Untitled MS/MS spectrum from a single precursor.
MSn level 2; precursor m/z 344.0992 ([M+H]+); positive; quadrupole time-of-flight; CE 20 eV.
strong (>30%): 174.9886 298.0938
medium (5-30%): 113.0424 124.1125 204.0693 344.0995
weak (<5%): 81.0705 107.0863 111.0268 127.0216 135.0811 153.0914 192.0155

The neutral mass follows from [M+H]+ as 344.0992 - 1.0073 = 343.0919 Da.
84 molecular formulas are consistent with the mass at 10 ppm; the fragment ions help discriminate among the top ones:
C13H15F2N5O2S +1.4 ppm, 99%
C15H21NO4S2 +2.1 ppm, 99%
C10H22ClN5O2S2 +4.6 ppm, 97%
Fragment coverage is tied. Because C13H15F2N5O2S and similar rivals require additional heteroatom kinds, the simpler C15H21NO4S2 is chosen (+2.1 ppm; RDBE 6).
Assign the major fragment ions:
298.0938 C14H20NO2S2+, loss of formic acid (or H2O + CO) (CH2O2)
204.0693 C8H14NO3S+, loss of C7H8OS
174.9886 C6H7O2S2+, loss of C9H15NO2
124.1125 C8H14N+, loss of C7H8O4S2
113.0424 C6H9S+, loss of C9H13NO4S
Give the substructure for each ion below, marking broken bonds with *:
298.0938 *C1CC2CCCCC2N1S(=O)(=O)c1sc(C)cc1C
174.9886 *S(=O)(=O)c1sc(C)cc1C
124.1125 *C1CC2CCCCC2N1*
113.0424 *c1sc(C)cc1C
The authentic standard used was 1-[(3,5-dimethylthiophen-2-yl)sulfonyl]-octahydro-1H-indole-2-carboxylic acid, C15H21NO4S2, SMILES Cc1cc(C)c(S(=O)(=O)N2C(C(=O)O)CC3CCCCC32)s1.
